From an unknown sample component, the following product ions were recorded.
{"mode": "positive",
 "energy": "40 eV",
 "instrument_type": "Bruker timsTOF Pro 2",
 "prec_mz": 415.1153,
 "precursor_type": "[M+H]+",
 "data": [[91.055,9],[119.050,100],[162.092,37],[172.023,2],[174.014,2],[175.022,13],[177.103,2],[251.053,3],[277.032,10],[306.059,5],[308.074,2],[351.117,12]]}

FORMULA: C21H22N2O3S2
SMILES: CCNC(=O)c1cccc(CNC(=O)c2sc3ccccc3c2CS(C)=O)c1
